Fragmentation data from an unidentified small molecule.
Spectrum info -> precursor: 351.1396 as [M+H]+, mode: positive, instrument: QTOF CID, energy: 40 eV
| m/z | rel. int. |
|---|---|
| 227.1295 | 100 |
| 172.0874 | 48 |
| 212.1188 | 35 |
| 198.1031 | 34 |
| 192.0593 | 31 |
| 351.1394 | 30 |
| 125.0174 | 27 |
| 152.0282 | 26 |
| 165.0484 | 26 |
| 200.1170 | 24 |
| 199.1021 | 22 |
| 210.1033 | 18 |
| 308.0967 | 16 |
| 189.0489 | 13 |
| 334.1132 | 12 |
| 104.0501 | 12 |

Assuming [M+H]+, what neutral mass results? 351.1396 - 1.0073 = 350.1323 Da.
Exam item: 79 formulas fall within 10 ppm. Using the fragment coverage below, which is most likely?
C15H19FN6OS -0.5 ppm, 91%
C17H23ClN4S -2.5 ppm, 88%
C18H18N6S +2.7 ppm, 95%
C18H18N6S (+2.7 ppm, RDBE 13) gives the best fit to the product ions.
Breaking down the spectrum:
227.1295 C13H15N4+, loss of C5H4N2S
212.1188 C13H14N3+, loss of C5H5N3S
198.1031 C12H12N3+, loss of C6H7N3S
192.0593 C9H10N3S+, loss of C9H9N3
172.0874 C10H10N3+, loss of C8H9N3S
The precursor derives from 3-methyl-5-[3-(5-phenyl-1H-1,2,4-triazol-3-yl)piperidin-1-yl]-1,2-thiazole-4-carbonitrile (C18H18N6S), SMILES Cc1nsc(N2CCCC(c3n[nH]c(-c4ccccc4)n3)C2)c1C#N.
